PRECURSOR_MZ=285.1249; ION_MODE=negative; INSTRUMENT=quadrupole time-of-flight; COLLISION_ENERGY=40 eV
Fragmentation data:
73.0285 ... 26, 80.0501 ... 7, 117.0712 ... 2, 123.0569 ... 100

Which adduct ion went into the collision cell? [M-H]-. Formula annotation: C16H18N2O3. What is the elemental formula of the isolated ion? C16H17N2O3-. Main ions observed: 123.0569 C6H7N2O-; 80.0501 C5H6N-; 73.0285 C3H5O2-. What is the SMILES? CC(C(=O)O)C(NC(=O)c1cccn1C)c1ccccc1.
